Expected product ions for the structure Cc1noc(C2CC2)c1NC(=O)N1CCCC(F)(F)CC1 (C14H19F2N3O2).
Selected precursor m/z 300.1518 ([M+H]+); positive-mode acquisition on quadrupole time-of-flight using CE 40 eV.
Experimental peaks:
{"m_z": [162.0729,142.0665,114.0717,113.0400,100.0579,99.0608,79.0546,77.0391],
 "relInt": [31,60,8,9,21,100,63,23],
 "label": ["C7H10F2NO+","C7H9FNO+","C6H9FN+","","C5H7FN+","C6H8F+","C6H7+",""]}
